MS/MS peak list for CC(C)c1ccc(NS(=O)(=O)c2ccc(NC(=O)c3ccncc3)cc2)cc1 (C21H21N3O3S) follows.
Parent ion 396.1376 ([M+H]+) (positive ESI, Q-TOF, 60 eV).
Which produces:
79.042:28[C5H5N+] 91.055:6[C7H7+] 93.058:10[C6H7N+] 103.055:4[C8H7+] 106.029:7[C6H4NO+] 107.086:4[C8H11+] 118.065:5[C8H8N+] 119.074:8[C8H9N+] 120.081:100[C8H10N+] 169.077:23[C11H9N2+] 197.073:8 198.079:69[C12H10N2O+]
